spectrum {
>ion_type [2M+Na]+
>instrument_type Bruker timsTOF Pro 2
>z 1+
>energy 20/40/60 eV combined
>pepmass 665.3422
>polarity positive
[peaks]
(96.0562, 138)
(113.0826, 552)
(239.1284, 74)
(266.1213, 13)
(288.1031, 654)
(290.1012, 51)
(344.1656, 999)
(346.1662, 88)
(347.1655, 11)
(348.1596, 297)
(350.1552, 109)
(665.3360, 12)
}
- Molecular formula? C18H27NO2S
- Determine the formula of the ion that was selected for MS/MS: C36H54N2NaO4S2+
- Which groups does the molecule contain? amide, benzene ring
- SMILES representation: C1(C(=O)Nc2cccc(CS(=O)C(C)(C)C)c2)CCCCC1
